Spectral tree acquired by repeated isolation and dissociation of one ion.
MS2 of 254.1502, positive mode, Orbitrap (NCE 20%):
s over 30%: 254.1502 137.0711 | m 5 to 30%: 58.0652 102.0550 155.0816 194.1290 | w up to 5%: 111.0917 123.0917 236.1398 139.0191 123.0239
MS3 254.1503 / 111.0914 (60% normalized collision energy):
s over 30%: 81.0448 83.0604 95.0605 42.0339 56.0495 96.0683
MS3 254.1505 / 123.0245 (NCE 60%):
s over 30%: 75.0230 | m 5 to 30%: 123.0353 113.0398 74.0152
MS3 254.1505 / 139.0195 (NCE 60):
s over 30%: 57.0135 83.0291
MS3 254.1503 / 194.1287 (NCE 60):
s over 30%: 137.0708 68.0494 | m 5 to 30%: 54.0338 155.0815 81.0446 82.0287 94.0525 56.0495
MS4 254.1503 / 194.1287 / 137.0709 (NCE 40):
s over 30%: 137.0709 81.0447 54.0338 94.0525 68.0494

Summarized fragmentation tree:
C12H20N3O3+, minus C6H9NO3 gives C6H11N2+
C12H20N3O3+, minus C2H4O2 gives C10H16N3O+, minus C3H7N gives C7H9N2O+
ADDUCT	[M+H]+
FORMULA	C12H19N3O3
SMILES	CCc1cc(C(=O)N(CC)CCC(=O)O)n(C)n1
